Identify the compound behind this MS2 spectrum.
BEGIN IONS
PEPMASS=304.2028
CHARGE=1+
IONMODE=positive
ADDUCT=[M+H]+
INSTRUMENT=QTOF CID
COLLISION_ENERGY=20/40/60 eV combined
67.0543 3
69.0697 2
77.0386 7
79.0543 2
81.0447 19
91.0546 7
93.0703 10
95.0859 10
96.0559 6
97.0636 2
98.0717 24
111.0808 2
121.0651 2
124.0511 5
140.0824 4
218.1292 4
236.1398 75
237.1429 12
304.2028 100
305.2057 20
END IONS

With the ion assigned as [M+H]+, the free molecule has mass 304.2028 - 1.0073 = 303.1955.
Elemental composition C17H25N3O2 (+2.8 ppm, RDBE 7), picked from 11 formulas within 10 ppm.
Product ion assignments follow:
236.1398 C12H18N3O2+, loss of C5H8
98.0717 C4H8N3+, loss of C13H18O2
95.0859 C7H11+, loss of C10H15N3O2
93.0703 C7H9+, loss of C10H17N3O2
91.0546 C7H7+, loss of C10H19N3O2
81.0447 C4H5N2+, loss of C13H21NO2
77.0386 C6H5+, loss of C11H21N3O2
Assign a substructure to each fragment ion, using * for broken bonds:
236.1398 *n1ncc(NC(=O)CC2CC3CCC2O3)c1C
98.0717 *Nc1cnn(*)c1C
81.0447 *c1cnn(*)c1C
Solution: N-(1-cyclopentyl-5-methyl-1H-pyrazol-4-yl)-2-{7-oxabicyclo[2.2.1]heptan-2-yl}acetamide (C17H25N3O2), SMILES Cc1c(NC(=O)CC2CC3CCC2O3)cnn1C1CCCC1.
